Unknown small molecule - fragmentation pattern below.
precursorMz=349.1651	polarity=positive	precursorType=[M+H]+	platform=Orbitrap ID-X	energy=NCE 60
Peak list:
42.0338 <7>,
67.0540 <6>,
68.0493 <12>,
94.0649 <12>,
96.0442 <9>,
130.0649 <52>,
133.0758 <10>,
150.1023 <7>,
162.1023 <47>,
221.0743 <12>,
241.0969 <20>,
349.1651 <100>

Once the [M+H]+ adduct is accounted for, M = 349.1651 - 1.0073 = 348.1578 Da.
Filtering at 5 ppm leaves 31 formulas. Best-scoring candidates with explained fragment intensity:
C10H18F2N10O2 -1.2 ppm, 94%
C15H20F4N4O +1.4 ppm, 83%
C20H20N4O2 -2.3 ppm, 94%
C11H22FN8O2P -2.6 ppm, 94%
C13H20N10S -4.3 ppm, 89%
Equal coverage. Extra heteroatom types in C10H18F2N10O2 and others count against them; C20H20N4O2 stands (-2.3 ppm, RDBE 13).
My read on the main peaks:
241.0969 C14H13N2O2+, loss of C6H8N2
162.1023 C9H12N3+, loss of C11H9NO2
150.1023 C8H12N3+, loss of C12H9NO2
133.0758 C8H9N2+, loss of C12H12N2O2
130.0649 C9H8N+, loss of C11H13N3O2
96.0442 C5H6NO+, loss of C15H15N3O
94.0649 C6H8N+, loss of C14H13N3O2
68.0493 C4H6N+, loss of C16H15N3O2
42.0338 C2H4N+, loss of C18H17N3O2
The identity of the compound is c1cccc(N2C(=O)C3CN(c4cc(C)nc(C5CC5)n4)CC3C2=O)c1, formula C20H20N4O2.
